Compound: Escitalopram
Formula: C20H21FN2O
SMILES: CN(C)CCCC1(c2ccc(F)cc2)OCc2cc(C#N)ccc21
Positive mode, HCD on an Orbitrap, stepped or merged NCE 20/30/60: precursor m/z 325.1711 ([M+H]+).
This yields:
58.0648 [10]
109.0444 [100]
116.0490 [15]
166.0650 [9]
221.0633 [7]
227.0726 [8]
234.0709 [12]
247.0787 [9]
262.1022 [36]
325.1708 [59]
